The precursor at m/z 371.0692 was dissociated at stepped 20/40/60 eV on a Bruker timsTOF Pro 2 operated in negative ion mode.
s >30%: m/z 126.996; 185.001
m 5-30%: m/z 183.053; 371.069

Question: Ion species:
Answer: [M+Cl]-
Question: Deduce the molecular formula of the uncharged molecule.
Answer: C15H17ClN4O3
Question: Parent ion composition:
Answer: C15H17Cl2N4O3-
Question: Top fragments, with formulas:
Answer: 126.996 C6H4ClO-
Question: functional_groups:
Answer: amide; benzene ring; morpholine; aryl chloride
Question: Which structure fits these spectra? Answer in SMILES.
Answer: c1cc(Cl)ccc1OCC(=O)N1CCOC(Cn2ccnn2)C1
